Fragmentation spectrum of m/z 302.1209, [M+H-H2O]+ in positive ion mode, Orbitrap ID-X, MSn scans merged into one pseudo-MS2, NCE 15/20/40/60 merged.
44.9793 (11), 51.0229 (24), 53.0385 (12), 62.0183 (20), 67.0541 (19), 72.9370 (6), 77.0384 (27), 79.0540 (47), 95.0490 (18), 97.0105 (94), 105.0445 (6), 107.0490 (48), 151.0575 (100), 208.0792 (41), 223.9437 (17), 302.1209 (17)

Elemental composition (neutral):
C17H21NO3S
Q: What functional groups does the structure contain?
amide, alcohol, furan, thiophene
In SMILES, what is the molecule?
O=C(NCCC(O)c1ccco1)C1(c2cccs2)CCCC1
